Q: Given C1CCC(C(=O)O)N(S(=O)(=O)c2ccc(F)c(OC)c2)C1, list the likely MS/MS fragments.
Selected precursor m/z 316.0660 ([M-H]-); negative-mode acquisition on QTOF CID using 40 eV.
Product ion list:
0-5% at m/z 89.003 [C6HO-], 90.010 [C6H2O-].
30-100% at m/z 110.017 [C6H3FO-], 125.041 [C7H6FO-], 189.003 [C7H6FO3S-].
CCS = 164.9
